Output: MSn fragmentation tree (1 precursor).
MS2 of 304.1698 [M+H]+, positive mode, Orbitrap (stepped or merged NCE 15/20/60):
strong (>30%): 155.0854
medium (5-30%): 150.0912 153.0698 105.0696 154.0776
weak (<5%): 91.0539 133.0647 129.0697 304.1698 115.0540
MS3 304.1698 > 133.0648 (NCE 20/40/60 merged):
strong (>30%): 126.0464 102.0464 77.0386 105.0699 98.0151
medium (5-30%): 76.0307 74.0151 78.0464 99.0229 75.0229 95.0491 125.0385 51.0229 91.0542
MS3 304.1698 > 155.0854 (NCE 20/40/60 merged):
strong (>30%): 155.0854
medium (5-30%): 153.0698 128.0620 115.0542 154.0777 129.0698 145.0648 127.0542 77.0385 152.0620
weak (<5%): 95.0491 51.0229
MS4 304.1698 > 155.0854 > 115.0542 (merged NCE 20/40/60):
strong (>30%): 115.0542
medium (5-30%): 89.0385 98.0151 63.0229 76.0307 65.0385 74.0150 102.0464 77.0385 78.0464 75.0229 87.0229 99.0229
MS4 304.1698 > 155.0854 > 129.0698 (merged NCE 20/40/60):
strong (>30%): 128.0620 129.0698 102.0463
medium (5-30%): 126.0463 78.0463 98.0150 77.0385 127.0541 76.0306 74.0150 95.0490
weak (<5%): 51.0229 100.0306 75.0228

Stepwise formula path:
C21H22NO+ -(C12H13N)-> C9H9O+
C21H22NO+ -(C9H11NO)-> C12H11+ -(C3H4)-> C9H7+
C21H22NO+ -(C9H11NO)-> C12H11+ -(C2H2)-> C10H9+
formula: C21H21NO
smiles: CC(NC(=O)CCc1ccccc1)c1ccc2ccccc2c1
